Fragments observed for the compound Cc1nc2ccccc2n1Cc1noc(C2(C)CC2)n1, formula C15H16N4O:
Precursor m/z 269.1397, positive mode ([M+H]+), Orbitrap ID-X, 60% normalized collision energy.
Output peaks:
55.0540:331 56.0129:68 79.0539:95 83.0488:56 92.0492:230 104.0491:77 106.0649:161 107.0727:57 119.0601:53 131.0602:809 132.0680:999 133.0758:177 145.0759:595 146.0837:134 170.0710:72 172.0869:416 188.0819:110
